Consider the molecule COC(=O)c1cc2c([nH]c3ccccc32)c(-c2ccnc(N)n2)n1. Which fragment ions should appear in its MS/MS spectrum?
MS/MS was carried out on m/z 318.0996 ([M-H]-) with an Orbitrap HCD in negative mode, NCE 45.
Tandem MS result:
41.014:2 67.029:100 250.060:20 291.087:15
